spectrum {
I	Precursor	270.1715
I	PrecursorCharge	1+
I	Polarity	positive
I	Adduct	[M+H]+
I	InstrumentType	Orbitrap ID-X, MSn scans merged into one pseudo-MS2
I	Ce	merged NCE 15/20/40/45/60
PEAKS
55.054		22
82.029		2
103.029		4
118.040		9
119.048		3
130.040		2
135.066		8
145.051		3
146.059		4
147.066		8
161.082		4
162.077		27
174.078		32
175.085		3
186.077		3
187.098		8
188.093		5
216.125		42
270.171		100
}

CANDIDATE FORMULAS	C15H19N5 (+0.7 ppm), C11H24FNO5 (+1.4 ppm), C7H23N7O2S (+3.1 ppm), C12H20FN5O (-3.6 ppm)
FORMULA	C15H19N5
FRAGMENTS	216.125 C11H14N5+, 188.093 C9H10N5+, 174.078 C8H8N5+, 162.077 C7H8N5+, 147.066 C7H7N4+, 146.059 C7H6N4+, 145.051 C7H5N4+, 55.054 C4H7+
SMILES	Nc1ccc2c(N(CC3CC3)CC3CC3)ncnc2n1
